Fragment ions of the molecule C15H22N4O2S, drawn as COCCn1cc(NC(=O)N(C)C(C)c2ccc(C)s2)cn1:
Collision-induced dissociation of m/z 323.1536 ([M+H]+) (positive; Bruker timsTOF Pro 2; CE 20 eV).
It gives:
Intense, above 30% of base peak:
125.043, 168.077, 199.120
Moderate, 5-30%:
225.135, 323.154
Faint, below 5%:
127.038, 136.051
